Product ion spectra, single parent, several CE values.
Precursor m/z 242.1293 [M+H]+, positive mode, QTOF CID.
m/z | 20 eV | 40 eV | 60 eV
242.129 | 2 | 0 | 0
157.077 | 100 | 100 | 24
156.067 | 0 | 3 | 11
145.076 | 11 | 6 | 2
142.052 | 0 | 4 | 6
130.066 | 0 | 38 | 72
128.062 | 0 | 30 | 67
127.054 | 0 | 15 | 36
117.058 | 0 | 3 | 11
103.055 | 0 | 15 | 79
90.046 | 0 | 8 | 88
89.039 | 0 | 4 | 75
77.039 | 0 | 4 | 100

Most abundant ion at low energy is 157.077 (C10H9N2+); at high energy it is 77.039 (C6H5+).
fragments: 157.077 C10H9N2+; 156.067 C10H8N2+; 145.076 C9H9N2+; 130.066 C9H8N+; 117.058 C8H7N+; 90.046 C7H6+; 89.039 C7H5+; 77.039 C6H5+
formula: C14H15N3O
smiles: O=C(NCc1ccc(-n2cccn2)cc1)C1CC1
